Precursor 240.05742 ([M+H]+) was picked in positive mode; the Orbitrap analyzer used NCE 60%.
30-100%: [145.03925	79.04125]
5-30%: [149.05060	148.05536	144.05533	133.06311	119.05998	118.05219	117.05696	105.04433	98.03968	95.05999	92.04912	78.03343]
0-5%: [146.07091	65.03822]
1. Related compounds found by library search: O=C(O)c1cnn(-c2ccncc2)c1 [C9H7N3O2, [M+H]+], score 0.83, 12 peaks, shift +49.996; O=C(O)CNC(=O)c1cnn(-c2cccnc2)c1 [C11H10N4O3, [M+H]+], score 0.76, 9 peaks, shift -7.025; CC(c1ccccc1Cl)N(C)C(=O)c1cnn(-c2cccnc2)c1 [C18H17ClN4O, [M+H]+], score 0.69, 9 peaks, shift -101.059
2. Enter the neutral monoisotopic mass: 239.0506
3. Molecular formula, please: C10H7F2N3O2
4. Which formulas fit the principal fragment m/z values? 146.07091 C8H8N3+; 144.05533 C8H6N3+; 79.04125 C5H5N+; 78.03343 C5H4N+
5. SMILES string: O=C(O)c1cnn(-c2ccncc2)c1C(F)F
6. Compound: 5-(difluoromethyl)-1-(pyridin-4-yl)-1H-pyrazole-4-carboxylic acid
